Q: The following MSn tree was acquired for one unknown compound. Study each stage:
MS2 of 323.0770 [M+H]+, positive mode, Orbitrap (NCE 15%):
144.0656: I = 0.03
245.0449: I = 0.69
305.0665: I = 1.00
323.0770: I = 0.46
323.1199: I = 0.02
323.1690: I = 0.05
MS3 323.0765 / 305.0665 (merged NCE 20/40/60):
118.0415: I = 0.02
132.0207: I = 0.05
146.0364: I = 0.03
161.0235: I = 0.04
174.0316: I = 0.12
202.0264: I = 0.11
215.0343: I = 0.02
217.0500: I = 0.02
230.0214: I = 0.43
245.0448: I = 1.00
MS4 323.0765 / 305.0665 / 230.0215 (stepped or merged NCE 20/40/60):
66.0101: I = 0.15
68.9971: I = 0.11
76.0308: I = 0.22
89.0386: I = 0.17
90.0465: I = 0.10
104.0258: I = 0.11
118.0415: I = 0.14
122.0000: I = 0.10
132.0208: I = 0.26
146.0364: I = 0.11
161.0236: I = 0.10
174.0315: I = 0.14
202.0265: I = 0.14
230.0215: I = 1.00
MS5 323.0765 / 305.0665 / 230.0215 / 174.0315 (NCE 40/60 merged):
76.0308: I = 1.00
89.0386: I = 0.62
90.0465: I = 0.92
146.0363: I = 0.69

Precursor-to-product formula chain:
C15H15O8+, minus H2O gives C15H13O7+, minus C3H7O2 gives C12H6O5+, minus C2O2 gives C10H6O3+
1. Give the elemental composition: C15H14O8
2. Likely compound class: 1-benzopyrans
3. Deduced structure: COC(=O)c1c(O)c(O)cc2oc3c(c(=O)c12)COC(C)(O)C3
